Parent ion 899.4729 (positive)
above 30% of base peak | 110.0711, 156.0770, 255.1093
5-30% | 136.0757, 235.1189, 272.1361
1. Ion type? [M+H]+
2. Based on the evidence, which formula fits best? C41H62N12O11
3. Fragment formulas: 255.1093 C10H15N4O4+; 235.1189 C11H15N4O2+; 136.0757 C8H10NO+; 110.0711 C5H8N3+
4. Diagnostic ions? 136.0757 = tyrosine immonium; 110.0711 = histidine immonium
5. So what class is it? Amino acids, peptides, and analogues
6. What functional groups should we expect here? carboxylic acid; amide; phenol; primary amine; guanidine; benzene ring; pyrrolidine
7. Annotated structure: CCC(C)C(NC(=O)C(Cc1ccc(O)cc1)NC(=O)C(NC(=O)C(CCCN=C(N)N)NC(=O)C(N)CC(=O)O)C(C)C)C(=O)NC(Cc1cnc[nH]1)C(=O)N1CCCC1C(=O)O
8. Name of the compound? Angiotensin (1-7)
9. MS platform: Orbitrap ID-X
10. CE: 45% (normalized)
